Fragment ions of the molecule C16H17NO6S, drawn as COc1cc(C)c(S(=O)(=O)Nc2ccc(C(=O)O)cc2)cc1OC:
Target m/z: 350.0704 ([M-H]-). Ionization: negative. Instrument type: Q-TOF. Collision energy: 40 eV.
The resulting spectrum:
strong, >30%: 135.044 [C8H7O2-] 151.040 212.071 256.061 291.056 [C14H13NO4S-]. medium, 5-30%: 199.006 [C8H7O4S-] 320.023 [C14H10NO6S-] 334.039 [C15H12NO6S-].
CCS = 180.7
